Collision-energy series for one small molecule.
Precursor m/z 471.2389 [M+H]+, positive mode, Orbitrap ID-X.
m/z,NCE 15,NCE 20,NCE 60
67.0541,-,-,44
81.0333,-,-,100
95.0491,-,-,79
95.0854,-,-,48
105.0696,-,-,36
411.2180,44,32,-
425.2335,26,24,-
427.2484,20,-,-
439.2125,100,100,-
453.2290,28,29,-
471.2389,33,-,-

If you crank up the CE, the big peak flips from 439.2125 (C26H31O6+) to 81.0333 (C5H5O+).
Which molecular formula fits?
C27H34O7
Compound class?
Triterpenoids
NP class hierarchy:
Terpenoids; Triterpenoids; Limonoids
Give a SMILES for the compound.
C=C1C2CCC3(C)C(c4ccoc4)OC(=O)CC13OC1CC(=O)C(C)(C)C(CC(=O)OC)C12C
Name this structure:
Methyl angolensate
Which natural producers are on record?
Swietenia mahagoni, Khaya senegalensis and 7 more
